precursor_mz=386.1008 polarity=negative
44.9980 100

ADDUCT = [M+HCOO]-
FORMULA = C12H18F3N3O3S
GROUPS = alcohol, sulfonamide, pyrazole, trifluoromethyl
SMILES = Cc1c(S(=O)(=O)N2CCCC(O)(C(F)(F)F)CC2)cnn1C
INSTRUMENT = Orbitrap ID-X
COLLISION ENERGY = NCE 60
